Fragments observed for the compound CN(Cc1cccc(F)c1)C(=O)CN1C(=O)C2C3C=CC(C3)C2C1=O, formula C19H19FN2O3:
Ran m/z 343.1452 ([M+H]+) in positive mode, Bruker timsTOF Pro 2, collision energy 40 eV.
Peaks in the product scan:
m/z 83.0293 intensiteit 3
m/z 109.0455 intensiteit 100
m/z 110.0242 intensiteit 5
m/z 134.0846 intensiteit 3
m/z 164.1188 intensiteit 6
